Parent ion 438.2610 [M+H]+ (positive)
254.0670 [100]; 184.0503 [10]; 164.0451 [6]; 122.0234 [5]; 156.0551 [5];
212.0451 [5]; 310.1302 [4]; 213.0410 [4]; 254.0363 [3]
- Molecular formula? C23H31N7O2
- Which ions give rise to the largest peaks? 254.0670 C12H8N5O2+, 184.0503 C10H6N3O+, 156.0551 C9H6N3+
- Assigned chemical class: Organoheterocyclic compounds > Pyridines and derivatives > Pyrazolylpyridines
- Candidate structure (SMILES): CCCN1CCN(C(=O)c2cnn(-c3cc(-c4nc(C(C)(C)C)no4)ccn3)c2C)CC1
- Instrument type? Orbitrap ID-X
- Energy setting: NCE 60%
